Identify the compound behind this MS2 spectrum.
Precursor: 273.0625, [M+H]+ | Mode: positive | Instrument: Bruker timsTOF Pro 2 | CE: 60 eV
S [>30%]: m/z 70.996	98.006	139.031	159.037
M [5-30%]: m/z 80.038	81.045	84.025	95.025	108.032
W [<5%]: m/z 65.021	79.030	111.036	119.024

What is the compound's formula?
C10H10F2N4OS
In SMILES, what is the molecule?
O=C(NCc1cscn1)c1ccn(CC(F)F)n1
